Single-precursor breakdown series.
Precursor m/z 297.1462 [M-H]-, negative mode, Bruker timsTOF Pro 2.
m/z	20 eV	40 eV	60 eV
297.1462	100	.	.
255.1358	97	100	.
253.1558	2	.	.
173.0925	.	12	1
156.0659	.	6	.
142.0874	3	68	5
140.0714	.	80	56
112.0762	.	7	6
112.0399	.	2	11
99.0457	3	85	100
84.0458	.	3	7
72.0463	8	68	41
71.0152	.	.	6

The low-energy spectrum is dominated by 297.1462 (C14H21N2O5-), the high-energy spectrum by 99.0457 (C5H7O2-).
1. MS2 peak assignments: 255.1358 C12H19N2O4-, 173.0925 C7H13N2O3-, 142.0874 C7H12NO2-, 140.0714 C7H10NO2-, 112.0399 C5H6NO2-, 99.0457 C5H7O2-, 72.0463 C3H6NO-
2. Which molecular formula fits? C14H22N2O5
3. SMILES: CC(=O)N(CC(=O)O)CC1CN(C(=O)C2CCC2)CCO1
4. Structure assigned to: 2-{N-[(4-cyclobutanecarbonylmorpholin-2-yl)methyl]acetamido}acetic acid
